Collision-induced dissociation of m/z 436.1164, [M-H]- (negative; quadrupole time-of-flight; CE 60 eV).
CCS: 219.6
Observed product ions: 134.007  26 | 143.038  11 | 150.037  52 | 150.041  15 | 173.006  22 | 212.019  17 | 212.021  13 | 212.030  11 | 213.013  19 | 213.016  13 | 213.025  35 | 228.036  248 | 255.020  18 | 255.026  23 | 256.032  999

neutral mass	437.1232
formula	C23H23N3O2S2
groups	methoxy; tertiary amine; thioether; benzene ring; thiophene; pyrimidine
smiles	COc1ccc(-c2cc3nc(CN(C)Cc4ccc(SC)cc4)[nH]c(=O)c3s2)cc1
